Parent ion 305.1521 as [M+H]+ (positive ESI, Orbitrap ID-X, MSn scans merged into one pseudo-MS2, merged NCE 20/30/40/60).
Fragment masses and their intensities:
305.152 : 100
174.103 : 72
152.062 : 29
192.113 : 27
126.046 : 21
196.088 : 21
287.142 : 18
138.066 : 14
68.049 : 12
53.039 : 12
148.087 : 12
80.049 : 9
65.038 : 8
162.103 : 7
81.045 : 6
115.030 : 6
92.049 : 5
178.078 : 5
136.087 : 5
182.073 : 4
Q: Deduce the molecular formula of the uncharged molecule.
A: C14H17FN6O
Q: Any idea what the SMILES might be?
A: Fc1cnc(NCC2CCC(c3nc(C4CC4)n[nH]3)O2)nc1
